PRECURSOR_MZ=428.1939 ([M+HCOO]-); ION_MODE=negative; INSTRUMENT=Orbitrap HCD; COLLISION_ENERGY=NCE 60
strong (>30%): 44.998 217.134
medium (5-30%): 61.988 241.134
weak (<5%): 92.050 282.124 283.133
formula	C20H25N5O3
precursor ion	C21H26N5O5-
fragments	217.134 C13H17N2O-
smiles	O=C(Nc1ccc(C(=O)N2CCCCCC2)cc1)c1cn(C2CCOC2)nn1
